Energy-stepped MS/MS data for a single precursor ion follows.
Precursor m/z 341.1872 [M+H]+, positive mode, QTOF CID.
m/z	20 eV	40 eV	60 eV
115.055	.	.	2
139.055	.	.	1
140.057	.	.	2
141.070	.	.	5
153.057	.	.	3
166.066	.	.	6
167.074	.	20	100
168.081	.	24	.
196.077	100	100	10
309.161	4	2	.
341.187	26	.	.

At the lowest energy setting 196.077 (C13H10NO+) is the base peak; at the highest, 167.074 (C12H9N+) is.
1. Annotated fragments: 196.077 C13H10NO+, 168.081 C12H10N+, 167.074 C12H9N+
2. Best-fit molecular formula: C20H24N2O3
3. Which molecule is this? 2-{3-[(2S,4R)-4-methoxy-2-(methoxymethyl)pyrrolidine-1-carbonyl]-2-methylphenyl}pyridine
4. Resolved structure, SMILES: COCC1CC(OC)CN1C(=O)c1cccc(-c2ccccn2)c1C
